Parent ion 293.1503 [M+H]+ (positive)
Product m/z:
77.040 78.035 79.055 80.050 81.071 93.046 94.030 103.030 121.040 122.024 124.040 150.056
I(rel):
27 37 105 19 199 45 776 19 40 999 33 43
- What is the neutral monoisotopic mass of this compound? 292.1423
- Possible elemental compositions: C16H16N6 (-2.1 ppm), C15H20N2O4 (+2.5 ppm), C13H25FN2S2 (-4.4 ppm); 24 CHNOPSFCl formulas within 10 ppm
- Chemical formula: C15H20N2O4
- Assign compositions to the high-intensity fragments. 150.056 C8H8NO2+, 122.024 C6H4NO2+, 121.040 C6H5N2O+, 94.030 C5H4NO+, 93.046 C5H5N2+, 81.071 C6H9+, 79.055 C6H7+, 78.035 C5H4N+
- SMILES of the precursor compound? CCOc1ncccc1C(=O)NC1CCC(C(=O)O)CC1
- MS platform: Bruker timsTOF Pro 2
- Collision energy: 60 eV
- Collision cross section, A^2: 173.4
